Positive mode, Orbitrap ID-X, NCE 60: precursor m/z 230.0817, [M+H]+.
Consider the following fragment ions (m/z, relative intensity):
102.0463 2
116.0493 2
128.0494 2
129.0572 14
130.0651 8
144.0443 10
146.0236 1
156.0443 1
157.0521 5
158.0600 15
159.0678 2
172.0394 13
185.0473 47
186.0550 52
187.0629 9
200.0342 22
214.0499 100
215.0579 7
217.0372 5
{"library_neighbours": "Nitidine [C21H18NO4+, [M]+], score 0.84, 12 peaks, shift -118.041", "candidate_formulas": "C6H11N7OS (-0.7 ppm), C5H13ClFN5O2 (+1.1 ppm), C8H14F3NOS (-1.7 ppm), C13H11NO3 (+2.3 ppm), C10H12FNO4 (-2.7 ppm); 8 CHNOPSFCl formulas within 5 ppm", "formula": "C13H11NO3", "fragments": "214.0499 C12H8NO3+, 200.0342 C11H6NO3+, 186.0550 C11H8NO2+, 185.0473 C11H7NO2+, 158.0600 C10H8NO+", "class": "Furanoquinolines", "smiles": "COc1ccc2nc3occc3c(OC)c2c1", "name": "Pteleine"}
